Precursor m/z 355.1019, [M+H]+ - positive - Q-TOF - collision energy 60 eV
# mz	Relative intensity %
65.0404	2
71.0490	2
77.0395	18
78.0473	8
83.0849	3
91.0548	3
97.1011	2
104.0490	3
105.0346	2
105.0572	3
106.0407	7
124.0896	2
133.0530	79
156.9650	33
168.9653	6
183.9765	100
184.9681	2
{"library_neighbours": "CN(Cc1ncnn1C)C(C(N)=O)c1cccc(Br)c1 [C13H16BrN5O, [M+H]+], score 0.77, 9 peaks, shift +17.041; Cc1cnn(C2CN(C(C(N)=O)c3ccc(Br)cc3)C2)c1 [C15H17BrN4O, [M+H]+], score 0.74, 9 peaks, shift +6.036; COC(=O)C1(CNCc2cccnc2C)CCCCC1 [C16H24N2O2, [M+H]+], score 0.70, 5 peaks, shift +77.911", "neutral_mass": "354.0943", "formula": "C16H23BrN2O2", "fragments": "183.9765 C7H7BrN+; 168.9653 C7H6Br+; 156.9650 C6H6Br+; 133.0530 C8H7NO+; 104.0490 C7H6N+; 78.0473 C6H6+; 77.0395 C6H5+", "name": "2-(3-bromophenyl)-2-{[1-(oxan-4-yl)propan-2-yl]amino}acetamide", "smiles": "CC(CC1CCOCC1)NC(C(N)=O)c1cccc(Br)c1"}
